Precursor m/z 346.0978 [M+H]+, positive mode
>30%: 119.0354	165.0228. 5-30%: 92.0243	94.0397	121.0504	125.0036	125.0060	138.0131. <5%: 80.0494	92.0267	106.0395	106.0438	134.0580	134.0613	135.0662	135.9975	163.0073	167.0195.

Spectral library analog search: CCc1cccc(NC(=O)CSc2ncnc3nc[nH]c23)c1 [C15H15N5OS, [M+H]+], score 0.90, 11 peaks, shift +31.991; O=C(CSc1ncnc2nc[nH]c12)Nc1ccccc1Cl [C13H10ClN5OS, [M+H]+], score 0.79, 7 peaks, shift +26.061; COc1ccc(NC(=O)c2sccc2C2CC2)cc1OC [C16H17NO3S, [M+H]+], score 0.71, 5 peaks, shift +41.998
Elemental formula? C15H15N5O3S
Assign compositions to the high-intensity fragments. 165.0228 C6H5N4S+, 121.0504 C5H5N4+, 119.0354 C5H3N4+
Structure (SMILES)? c12nc[nH]c1ncnc2SCC(=O)Nc1ccc(OC)c(OC)c1
Which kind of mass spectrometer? Bruker timsTOF Pro 2
Collision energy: 60 eV
CCS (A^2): 182.6
